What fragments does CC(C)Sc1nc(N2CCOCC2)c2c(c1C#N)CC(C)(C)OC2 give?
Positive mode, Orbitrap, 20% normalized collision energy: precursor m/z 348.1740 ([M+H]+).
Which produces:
5–30 %:
248.0855,148.0757
> 30 %:
306.1274,348.1736
